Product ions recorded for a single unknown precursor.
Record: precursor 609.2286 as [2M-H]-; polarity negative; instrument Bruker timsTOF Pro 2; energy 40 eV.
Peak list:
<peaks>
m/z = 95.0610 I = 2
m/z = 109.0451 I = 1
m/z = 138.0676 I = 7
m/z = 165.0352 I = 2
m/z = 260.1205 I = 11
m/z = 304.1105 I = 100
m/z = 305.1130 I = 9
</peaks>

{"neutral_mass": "305.1176", "precursor_ion": "C30H31F2N6O6-", "fragments": "304.1105 C15H15FN3O3-, 260.1205 C14H15FN3O-, 138.0676 C6H8N3O-", "formula": "C15H16FN3O3", "rdbe": "9", "groups": "carboxylic acid; amide; benzene ring; pyrazole; aryl fluoride", "smiles": "CCn1cc(C(=O)NC(Cc2ccc(F)cc2)C(=O)O)cn1", "name": "2-[(1-ethyl-1H-pyrazol-4-yl)formamido]-3-(4-fluorophenyl)propanoic acid"}
